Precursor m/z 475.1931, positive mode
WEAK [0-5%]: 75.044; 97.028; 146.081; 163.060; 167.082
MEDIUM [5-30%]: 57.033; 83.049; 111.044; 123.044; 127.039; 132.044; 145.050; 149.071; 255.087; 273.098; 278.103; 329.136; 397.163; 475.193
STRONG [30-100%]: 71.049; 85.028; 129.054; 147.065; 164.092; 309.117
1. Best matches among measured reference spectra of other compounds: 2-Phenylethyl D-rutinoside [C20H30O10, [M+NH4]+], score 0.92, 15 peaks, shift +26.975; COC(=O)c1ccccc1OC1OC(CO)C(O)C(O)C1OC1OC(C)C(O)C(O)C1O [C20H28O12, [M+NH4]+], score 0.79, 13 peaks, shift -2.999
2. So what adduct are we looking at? [M+NH4]+
3. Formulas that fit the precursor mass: C30H20FN3O (+0.5 ppm), C17H27F3N3O6P (+0.7 ppm), C20H27NO11 (+1.9 ppm), C18H24FN5O8 (-3.5 ppm), C15H27F4NO10 (+4.7 ppm); 119 CHNOPSFCl formulas within 5 ppm
4. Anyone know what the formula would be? C20H27NO11
5. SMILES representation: CC1OC(OC2C(OC(C#N)c3ccc(O)cc3)OC(CO)C(O)C2O)C(O)C(O)C1O
6. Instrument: Orbitrap ID-X
7. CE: NCE 15/20/60 merged
